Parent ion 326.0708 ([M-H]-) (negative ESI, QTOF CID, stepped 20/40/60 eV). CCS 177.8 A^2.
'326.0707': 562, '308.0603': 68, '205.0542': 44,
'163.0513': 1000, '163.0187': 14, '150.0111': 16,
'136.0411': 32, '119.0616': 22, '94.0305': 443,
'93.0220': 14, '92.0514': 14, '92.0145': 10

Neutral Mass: 327.0775
Formula: C17H14ClN3O2
Neutral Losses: H2O (water) to 308.0603
Smiles: O=C(c1cccnc1O)N1CCn2c(cc3ccc(Cl)cc32)C1
Name: 3-{7-chloro-1H,2H,3H,4H-pyrazino[1,2-a]indole-2-carbonyl}pyridin-2-ol
